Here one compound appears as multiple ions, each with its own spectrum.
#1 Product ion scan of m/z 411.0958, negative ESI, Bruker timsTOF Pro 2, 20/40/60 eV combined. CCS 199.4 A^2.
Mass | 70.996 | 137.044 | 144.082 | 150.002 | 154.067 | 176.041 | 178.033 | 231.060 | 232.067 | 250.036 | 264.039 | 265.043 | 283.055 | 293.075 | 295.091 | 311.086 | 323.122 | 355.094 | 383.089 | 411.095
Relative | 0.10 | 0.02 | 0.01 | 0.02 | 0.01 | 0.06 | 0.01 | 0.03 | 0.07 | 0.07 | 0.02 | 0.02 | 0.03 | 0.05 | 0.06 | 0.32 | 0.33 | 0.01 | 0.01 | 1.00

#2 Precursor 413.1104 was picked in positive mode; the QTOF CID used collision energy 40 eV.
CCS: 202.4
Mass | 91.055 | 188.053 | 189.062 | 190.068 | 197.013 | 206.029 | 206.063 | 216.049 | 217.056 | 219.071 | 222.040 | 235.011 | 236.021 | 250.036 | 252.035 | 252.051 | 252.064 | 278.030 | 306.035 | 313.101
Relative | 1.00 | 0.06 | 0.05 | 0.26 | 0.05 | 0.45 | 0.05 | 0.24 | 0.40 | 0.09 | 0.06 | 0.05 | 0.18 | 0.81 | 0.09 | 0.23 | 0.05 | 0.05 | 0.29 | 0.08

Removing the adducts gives 412.1031 from 411.0958 as [M-H]-, 412.1031 from 413.1104 as [M+H]+.
- Neutral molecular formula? C20H20N4O2S2
- What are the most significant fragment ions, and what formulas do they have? from the [M+H]+ precursor, 313.101 C17H17N2O2S+; 306.035 C13H12N3O2S2+; 252.035 C14H8N2OS+; 216.049 C12H10NOS+; 91.055 C7H7+
- What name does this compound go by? N-[3-(benzylcarbamoyl)-4,5,6,7-tetrahydro-1-benzothiophen-2-yl]-4-methyl-1,2,3-thiadiazole-5-carboxamide
- Compound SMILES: Cc1nnsc1C(=O)Nc1sc2c(c1C(=O)NCc1ccccc1)CCCC2
